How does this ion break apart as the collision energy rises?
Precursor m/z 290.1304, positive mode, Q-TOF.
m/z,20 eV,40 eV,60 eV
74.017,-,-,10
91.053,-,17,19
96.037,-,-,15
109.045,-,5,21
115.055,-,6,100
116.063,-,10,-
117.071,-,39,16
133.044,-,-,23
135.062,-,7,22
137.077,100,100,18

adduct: [M+H]+
fragments: 137.077 C9H10F+; 135.062 C9H8F+; 133.044 C9H6F+; 109.045 C7H6F+; 96.037 C6H5F+; 91.053 C7H7+
formula: C15H16FN3O2
smiles: Cc1cc(F)ccc1C(C)NC(=O)c1nc(C2CC2)no1
